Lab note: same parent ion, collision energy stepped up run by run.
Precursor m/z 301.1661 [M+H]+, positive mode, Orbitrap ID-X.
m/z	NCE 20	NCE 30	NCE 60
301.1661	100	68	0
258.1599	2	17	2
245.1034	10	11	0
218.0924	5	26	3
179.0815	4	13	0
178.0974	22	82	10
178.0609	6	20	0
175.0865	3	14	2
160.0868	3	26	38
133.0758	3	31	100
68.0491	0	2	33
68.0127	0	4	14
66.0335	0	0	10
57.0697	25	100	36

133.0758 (C8H9N2+) becomes the base peak at high energy, while 301.1661 (C16H21N4O2+) holds that role at low energy.
State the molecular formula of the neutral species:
C16H20N4O2
Chemical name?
N-(3-Tert-butyl-1,2-oxazol-5-yl)-2-cyclopropyl-6-methylpyrimidine-4-carboxamide
Propose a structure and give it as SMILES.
N(C(=O)c1cc(C)nc(C2CC2)n1)c1cc(C(C)(C)C)no1
